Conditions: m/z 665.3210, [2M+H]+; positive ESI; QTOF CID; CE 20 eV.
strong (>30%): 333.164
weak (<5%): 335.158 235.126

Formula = C18H24N2O2S
Smiles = CC(C)(C)C1CCc2c(sc(NC(=O)C3CCOC3)c2C#N)C1
